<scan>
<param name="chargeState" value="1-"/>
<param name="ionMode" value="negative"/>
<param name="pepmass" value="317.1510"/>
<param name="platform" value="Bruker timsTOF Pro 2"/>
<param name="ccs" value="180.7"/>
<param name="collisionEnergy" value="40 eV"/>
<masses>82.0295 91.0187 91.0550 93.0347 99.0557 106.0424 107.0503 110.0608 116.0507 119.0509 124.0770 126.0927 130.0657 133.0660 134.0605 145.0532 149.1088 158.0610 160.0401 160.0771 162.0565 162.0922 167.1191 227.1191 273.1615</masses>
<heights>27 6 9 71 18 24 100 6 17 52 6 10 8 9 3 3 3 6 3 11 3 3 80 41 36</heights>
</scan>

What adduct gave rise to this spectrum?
[M-H]-
What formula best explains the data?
C17H22N2O4
Fragmentation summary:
227.1191 C14H15N2O-; 167.1191 C9H15N2O-; 119.0509 C8H7O-; 107.0503 C7H7O-; 93.0347 C6H5O-
SMILES:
O=C(O)c1cccc2c1OCCN(CC(=O)N1CCCCC1)C2
